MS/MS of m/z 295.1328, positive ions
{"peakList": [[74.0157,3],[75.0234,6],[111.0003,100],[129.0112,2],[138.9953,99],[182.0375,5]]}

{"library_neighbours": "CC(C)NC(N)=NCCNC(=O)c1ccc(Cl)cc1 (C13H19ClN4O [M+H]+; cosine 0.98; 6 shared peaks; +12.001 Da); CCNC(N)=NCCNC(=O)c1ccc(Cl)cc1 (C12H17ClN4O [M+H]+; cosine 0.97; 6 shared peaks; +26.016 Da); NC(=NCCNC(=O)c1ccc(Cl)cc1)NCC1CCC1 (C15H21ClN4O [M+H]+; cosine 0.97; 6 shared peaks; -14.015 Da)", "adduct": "[M+H]+", "candidate_formulas": "C9H16F2N6O3 (+1.1 ppm), C12H18N6OS (-2.6 ppm), C14H19ClN4O (+2.7 ppm), C12H23FN2OS2 (+6.6 ppm), C15H14N6O (+8.9 ppm); 34 CHNOPSFCl formulas within 10 ppm", "formula": "C14H19ClN4O", "fragments": "182.0375 C9H9ClNO+; 138.9953 C7H4ClO+; 111.0003 C6H4Cl+; 75.0234 C6H3+", "smiles": "C=C(C)CNC(N)=NCCNC(=O)c1ccc(Cl)cc1", "instrument": "Bruker timsTOF Pro 2", "collision_energy": "60 eV", "ccs": "174.8"}
